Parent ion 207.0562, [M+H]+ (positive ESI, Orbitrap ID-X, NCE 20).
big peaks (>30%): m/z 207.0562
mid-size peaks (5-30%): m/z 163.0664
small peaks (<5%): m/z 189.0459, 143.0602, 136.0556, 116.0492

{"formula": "C10H7FN2O2", "smiles": "O=C(O)c1ccc(-n2cccn2)c(F)c1"}
